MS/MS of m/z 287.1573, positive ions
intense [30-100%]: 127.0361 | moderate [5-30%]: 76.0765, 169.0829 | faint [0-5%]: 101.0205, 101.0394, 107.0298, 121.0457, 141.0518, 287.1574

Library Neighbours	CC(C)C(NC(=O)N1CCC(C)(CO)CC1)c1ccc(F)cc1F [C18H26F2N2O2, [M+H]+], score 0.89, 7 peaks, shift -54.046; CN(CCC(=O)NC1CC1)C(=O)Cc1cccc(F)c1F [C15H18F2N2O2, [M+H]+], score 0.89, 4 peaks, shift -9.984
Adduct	[M+H]+
Neutral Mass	286.1493
Candidate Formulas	C14H20F2N2O2 (+2.6 ppm), C12H25F2O3P (-3.2 ppm), C11H24F2N2O2S (-9.2 ppm); 20 CHNOPSFCl formulas within 10 ppm
Formula	C14H20F2N2O2
Fragments	169.0829 C10H11F2+, 127.0361 C7H5F2+, 76.0765 C3H10NO+
Smiles	CC(O)CNC(=O)NC(c1ccc(F)cc1F)C(C)C
Instrument	Bruker timsTOF Pro 2
Collision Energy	stepped 20/40/60 eV
Ccs	165.1
